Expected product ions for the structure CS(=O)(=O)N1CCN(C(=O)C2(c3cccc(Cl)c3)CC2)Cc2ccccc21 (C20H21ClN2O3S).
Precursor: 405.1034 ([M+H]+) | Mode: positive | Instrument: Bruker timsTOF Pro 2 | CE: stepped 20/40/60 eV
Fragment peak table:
strong (>30%): 405.1036 179.0264 151.0316 116.0627 115.0547
medium (5-30%): 326.1184
weak (<5%): 225.0702 131.0733
Collision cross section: 186.8
